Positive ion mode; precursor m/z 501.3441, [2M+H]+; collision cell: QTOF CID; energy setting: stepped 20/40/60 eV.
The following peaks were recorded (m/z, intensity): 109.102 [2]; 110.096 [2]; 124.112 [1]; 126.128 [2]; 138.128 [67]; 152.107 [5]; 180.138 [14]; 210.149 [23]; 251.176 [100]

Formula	C14H22N2O2
Smiles	CC(=O)N1CC(C(=O)N2CCC3(CCC3)CC2)C1
